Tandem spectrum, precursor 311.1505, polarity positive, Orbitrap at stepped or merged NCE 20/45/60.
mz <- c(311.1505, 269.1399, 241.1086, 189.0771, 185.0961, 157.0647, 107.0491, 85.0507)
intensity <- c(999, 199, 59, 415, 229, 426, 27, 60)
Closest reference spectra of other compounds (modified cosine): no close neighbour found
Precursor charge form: [M+H]+
Candidate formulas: C9H20ClFN8O (-0.1 ppm), C17H18N4O2 (+0.8 ppm), C11H24Cl2N6 (-2.3 ppm); 16 CHNOPSFCl formulas within 5 ppm
Give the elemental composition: C17H18N4O2
Count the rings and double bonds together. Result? 11
Elucidated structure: CCOc1ccc(C2C3=C(CCCC3=O)Nc3ncnn32)cc1
